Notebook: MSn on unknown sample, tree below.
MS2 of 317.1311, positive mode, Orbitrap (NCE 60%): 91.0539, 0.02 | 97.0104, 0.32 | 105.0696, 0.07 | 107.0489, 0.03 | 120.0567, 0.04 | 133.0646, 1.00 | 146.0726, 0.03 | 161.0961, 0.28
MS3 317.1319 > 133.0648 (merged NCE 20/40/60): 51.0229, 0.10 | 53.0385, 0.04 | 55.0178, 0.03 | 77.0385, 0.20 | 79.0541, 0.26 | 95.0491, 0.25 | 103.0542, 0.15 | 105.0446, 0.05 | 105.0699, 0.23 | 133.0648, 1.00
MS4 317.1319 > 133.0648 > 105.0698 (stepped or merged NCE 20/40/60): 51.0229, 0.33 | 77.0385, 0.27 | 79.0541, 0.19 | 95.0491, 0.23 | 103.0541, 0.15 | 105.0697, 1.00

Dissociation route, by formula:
C17H21N2O2S+ -(C8H12N2OS)-> C9H9O+ -(CO)-> C8H9+
adduct: [M+H]+
formula: C17H20N2O2S
smiles: CC(Cc1ccc2c(c1)CCO2)NC(=O)NCc1cccs1
name: 1-(1-(2,3-dihydrobenzofuran-5-yl)propan-2-yl)-3-(thiophen-2-ylmethyl)urea
